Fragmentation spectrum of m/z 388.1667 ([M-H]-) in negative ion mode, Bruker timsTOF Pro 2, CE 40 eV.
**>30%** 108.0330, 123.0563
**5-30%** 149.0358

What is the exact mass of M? 389.1739
Give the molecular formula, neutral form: C23H23N3O3
Fragment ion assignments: 149.0358 C7H5N2O2-; 123.0563 C6H7N2O-; 108.0330 C5H4N2O-
Which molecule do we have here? N'-(1,3-diphenylpropyl)-N-(1-methyl-6-oxo-1,6-dihydropyridin-3-yl)ethanediamide
What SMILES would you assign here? Cn1cc(NC(=O)C(=O)NC(CCc2ccccc2)c2ccccc2)ccc1=O
